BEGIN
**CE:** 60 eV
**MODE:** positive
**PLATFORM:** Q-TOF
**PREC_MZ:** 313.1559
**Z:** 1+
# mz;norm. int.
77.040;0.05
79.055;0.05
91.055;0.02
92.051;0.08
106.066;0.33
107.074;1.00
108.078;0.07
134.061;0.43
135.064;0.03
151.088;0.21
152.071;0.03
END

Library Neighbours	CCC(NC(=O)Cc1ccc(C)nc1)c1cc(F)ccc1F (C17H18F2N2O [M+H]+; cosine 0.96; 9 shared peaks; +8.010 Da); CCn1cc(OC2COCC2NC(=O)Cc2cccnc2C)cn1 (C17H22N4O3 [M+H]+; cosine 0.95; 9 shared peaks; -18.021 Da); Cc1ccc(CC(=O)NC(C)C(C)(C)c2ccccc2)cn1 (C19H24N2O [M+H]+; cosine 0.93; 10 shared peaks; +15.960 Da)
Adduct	[M+H]+
Neutral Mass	312.1474
Formula	C18H20N2O3
Precursor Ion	C18H21N2O3+
Smiles	CCC(NC(=O)Cc1ccc(C)nc1)(C(=O)O)c1ccccc1
